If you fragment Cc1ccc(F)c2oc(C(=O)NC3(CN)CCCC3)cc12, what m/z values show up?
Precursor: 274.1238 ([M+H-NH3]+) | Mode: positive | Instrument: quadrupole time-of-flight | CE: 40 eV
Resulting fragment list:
Large, > 30 %: 177.035 [C10H6FO2+]. Medium, 5–30 %: 75.025, 79.055, 81.072 [C6H9+], 116.051, 121.046 [C8H6F+], 151.055, 151.064. Small, ≤ 5 %: 194.058.
